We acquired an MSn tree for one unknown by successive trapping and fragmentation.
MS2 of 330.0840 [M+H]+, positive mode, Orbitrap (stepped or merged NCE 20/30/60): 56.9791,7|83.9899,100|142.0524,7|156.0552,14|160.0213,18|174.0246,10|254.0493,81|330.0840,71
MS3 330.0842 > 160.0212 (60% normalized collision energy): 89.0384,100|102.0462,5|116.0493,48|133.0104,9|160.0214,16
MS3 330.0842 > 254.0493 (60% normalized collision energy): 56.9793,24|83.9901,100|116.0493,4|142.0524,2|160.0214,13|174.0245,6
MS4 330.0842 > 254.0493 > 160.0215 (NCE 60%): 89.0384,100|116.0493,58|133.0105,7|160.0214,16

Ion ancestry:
C15H16N5S2+ -(C3H8S)-> C12H8N5S+
1. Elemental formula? C15H15N5S2
2. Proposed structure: c1c(-c2nn3c(CSCCC)nnc3s2)[nH]c2ccccc12
